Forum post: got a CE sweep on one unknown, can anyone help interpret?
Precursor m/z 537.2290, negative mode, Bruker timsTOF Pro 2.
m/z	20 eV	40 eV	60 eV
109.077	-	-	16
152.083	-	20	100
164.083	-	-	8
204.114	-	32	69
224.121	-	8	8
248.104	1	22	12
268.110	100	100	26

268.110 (C12H15FN3O3-) rules the low-energy spectrum, and 152.083 (C7H10N3O-) rules the high-energy one.
Adduct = [2M-H]-
Formula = C12H16FN3O3
Smiles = CCCn1cc(C(=O)N2CCC(F)(C(=O)O)C2)cn1
